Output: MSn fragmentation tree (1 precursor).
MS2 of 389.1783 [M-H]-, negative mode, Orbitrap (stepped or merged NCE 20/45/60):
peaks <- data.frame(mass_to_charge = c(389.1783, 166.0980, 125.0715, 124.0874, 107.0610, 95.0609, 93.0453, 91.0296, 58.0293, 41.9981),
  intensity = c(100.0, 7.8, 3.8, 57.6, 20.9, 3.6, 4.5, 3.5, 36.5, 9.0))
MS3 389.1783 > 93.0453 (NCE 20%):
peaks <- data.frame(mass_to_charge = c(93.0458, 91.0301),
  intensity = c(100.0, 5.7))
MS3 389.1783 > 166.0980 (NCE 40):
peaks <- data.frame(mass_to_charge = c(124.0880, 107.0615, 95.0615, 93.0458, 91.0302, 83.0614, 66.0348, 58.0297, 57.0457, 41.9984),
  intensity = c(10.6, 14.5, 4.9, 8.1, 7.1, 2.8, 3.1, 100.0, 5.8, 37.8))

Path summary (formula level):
C23H22FN4O- -(C18H17FN2O)-> C5H5N2-
C23H22FN4O- -(C15H10FN)-> C8H12N3O-
- Molecular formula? C23H23FN4O
- Structure, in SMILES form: Cn1cc(CCNC(=O)CCc2c(-c3ccccc3)[nH]c3ccc(F)cc23)cn1
